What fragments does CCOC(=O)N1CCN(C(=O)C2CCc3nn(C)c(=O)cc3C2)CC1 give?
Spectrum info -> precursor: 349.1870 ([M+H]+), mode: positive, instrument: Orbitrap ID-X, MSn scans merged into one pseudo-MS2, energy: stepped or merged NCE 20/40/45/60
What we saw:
> (163.0865,100%) = C9H11N2O+
> (191.0813,45%) = C10H11N2O2+
> (135.0915,43%) = C8H11N2+
> (148.0630,37%) = C8H8N2O+
> (349.1866,28%) = C17H25N4O4+
> (161.0708,16%) = C9H9N2O+
> (113.0708,11%) = C5H9N2O+
> (87.0915,11%) = C4H11N2+
> (70.0650,10%) = C4H8N+
> (44.0495,8%) = C2H6N+
> (159.1126,8%) = C7H15N2O2+
> (91.0541,8%)
